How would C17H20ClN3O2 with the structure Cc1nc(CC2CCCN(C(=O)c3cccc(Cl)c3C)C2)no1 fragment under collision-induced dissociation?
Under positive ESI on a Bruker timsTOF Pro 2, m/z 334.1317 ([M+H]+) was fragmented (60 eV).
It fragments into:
m/z;I(rel);assignment
153.0109;16;C8H6ClO+
125.0157;100;C7H6Cl+
98.9999;9;
89.0390;16;C7H5+
